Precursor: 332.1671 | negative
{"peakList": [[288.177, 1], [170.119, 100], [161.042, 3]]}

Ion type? [M-H]-
Candidate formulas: C19H24FNO3 (+1.1 ppm), C17H26F3NS (+1.7 ppm), C14H28ClN5S (-3.1 ppm); 29 CHNOPSFCl formulas within 10 ppm
Which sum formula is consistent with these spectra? C19H24FNO3
Interpreted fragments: 170.119 C9H16NO2-, 161.042 C10H6FO-
Inferred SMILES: CC(C)(C(=O)O)C1CCCN(C(=O)C2CCc3cc(F)ccc32)C1
Which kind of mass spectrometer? Bruker timsTOF Pro 2
Which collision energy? 40 eV
CCS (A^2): 191.9
